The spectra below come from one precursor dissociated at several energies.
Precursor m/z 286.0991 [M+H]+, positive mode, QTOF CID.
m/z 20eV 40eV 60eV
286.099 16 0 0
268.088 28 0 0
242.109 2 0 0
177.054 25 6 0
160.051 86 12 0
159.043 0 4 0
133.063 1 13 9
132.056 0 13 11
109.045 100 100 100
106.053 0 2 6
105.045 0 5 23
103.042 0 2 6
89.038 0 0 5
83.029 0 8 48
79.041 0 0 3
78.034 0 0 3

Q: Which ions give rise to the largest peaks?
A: 268.088 C15H11FN3O+; 177.054 C8H7N3O2+; 132.056 C7H6N3+; 109.045 C7H6F+
Q: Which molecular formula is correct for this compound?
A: C15H12FN3O2
Q: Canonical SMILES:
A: c1cc(NCc2cccc(F)c2)cc2c(C(=O)O)n[nH]c12
